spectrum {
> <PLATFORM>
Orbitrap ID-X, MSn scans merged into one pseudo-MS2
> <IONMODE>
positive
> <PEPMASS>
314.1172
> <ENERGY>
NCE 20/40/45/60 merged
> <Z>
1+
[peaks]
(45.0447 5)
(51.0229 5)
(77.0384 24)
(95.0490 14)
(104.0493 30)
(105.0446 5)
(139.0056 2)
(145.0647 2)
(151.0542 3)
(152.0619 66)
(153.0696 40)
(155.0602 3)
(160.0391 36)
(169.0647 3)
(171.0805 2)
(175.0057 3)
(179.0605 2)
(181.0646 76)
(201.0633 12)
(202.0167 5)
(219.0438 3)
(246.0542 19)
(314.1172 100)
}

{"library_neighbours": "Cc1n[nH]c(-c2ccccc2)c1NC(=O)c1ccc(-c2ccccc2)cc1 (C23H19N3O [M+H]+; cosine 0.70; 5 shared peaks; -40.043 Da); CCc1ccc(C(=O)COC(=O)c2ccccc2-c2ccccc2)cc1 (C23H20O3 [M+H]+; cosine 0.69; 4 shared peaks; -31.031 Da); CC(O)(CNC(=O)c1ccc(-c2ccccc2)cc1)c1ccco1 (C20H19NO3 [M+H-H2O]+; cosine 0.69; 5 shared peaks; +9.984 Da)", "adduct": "[M+H]+", "neutral_mass": "313.1103", "formula": "C21H15NO2", "fragments": "160.0391 C9H6NO2+; 153.0696 C12H9+; 152.0619 C12H8+; 104.0493 C7H6N+; 77.0384 C6H5+", "diagnostic_ions": "77.0384 = phenyl", "name": "2-(biphenyl-4-yl)-6-methyl-4H-3,1-benzoxazin-4-one", "smiles": "Cc1ccc2nc(-c3ccc(-c4ccccc4)cc3)oc(=O)c2c1"}
